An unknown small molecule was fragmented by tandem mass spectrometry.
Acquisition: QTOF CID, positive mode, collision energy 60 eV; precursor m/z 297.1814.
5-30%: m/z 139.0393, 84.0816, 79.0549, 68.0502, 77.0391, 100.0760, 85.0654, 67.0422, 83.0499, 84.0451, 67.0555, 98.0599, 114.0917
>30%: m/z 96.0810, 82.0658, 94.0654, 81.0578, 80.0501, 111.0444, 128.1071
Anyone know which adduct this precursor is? [M+H]+
What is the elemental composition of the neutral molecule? C15H24N2O4
Propose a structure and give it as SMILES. C(=O)(c1ccc(COC)o1)N(C)CC1CC(OC)CN1C
